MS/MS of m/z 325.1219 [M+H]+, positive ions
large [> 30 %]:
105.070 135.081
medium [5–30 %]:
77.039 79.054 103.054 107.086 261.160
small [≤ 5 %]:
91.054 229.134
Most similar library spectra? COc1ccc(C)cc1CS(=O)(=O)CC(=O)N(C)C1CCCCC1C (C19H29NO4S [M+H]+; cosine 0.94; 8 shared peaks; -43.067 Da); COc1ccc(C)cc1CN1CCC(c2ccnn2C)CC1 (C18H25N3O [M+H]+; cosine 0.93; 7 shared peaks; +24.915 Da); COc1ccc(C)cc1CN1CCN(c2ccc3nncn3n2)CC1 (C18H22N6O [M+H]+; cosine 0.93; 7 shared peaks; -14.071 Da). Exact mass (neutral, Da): 324.1144. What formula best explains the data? C15H20N2O4S. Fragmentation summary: 135.081 C9H11O+; 105.070 C8H9+; 79.054 C6H7+. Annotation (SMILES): COc1ccc(C)cc1CS(=O)(=O)Cc1nnc(C(C)C)o1. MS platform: Bruker timsTOF Pro 2. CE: 20/40/60 eV combined. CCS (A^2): 169.8.
